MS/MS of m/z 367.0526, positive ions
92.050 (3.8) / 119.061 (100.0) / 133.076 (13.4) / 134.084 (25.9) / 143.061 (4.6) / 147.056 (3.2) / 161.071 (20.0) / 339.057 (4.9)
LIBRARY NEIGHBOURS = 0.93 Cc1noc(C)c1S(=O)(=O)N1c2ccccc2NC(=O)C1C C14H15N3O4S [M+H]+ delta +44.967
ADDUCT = [M+H]+
CANDIDATE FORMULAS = C16H15ClN2O4S (+3.3 ppm), C11H7FN8O6 (-5.3 ppm), C11H17F3O6S2 (+9.4 ppm); 169 CHNOPSFCl formulas within 10 ppm
FORMULA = C16H15ClN2O4S
SMILES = COc1ccc(S(=O)(=O)N2c3ccccc3NC(=O)C2C)cc1Cl
INSTRUMENT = Bruker timsTOF Pro 2
COLLISION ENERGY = stepped 20/40/60 eV
CCS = 181.3
